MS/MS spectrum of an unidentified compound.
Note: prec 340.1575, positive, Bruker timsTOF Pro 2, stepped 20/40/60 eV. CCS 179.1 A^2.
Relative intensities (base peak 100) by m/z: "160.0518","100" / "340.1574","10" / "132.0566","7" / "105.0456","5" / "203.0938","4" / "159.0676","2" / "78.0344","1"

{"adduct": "[M+H]+", "formula": "C18H18FN5O", "groups": "amide; secondary amine; benzene ring; piperazine; pyrazole; pyrimidine; aryl fluoride", "smiles": "Cc1ccn2ncc(C(=O)N3CCNCC3c3cccc(F)c3)c2n1"}
